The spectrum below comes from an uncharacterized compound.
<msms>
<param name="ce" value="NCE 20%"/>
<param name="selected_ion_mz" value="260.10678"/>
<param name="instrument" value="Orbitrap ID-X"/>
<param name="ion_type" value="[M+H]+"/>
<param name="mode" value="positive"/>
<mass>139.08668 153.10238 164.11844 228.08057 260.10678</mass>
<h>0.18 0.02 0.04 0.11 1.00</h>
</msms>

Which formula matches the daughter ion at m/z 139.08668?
C7H11N2O+
Neutral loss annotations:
CH4O (methanol) to 228.08057
Best-fit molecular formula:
C10H17N3O3S
Structure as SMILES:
CCNS(=O)(=O)c1cc(NCCOC)ccn1
